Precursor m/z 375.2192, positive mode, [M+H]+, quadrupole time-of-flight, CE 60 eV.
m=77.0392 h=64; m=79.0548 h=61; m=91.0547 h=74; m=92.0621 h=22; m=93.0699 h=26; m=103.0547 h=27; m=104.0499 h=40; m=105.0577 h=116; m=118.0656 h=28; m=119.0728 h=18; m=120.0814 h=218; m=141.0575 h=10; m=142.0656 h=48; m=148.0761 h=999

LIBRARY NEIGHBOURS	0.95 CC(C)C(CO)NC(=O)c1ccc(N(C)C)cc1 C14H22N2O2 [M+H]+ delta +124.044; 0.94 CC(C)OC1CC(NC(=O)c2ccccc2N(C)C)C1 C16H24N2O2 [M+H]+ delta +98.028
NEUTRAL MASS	374.2107
FORMULA	C23H26N4O
FRAGMENTS	148.0761 C9H10NO+, 142.0656 C10H8N+, 120.0814 C8H10N+, 105.0577 C7H7N+, 104.0499 C7H6N+, 91.0547 C7H7+, 79.0548 C6H7+, 77.0392 C6H5+
SMILES	CN(C)c1ccc(C(=O)N2CCN(Cc3cccc4cccnc34)CC2)cc1
NAME	N,N-dimethyl-4-{4-[(quinolin-8-yl)methyl]piperazine-1-carbonyl}aniline
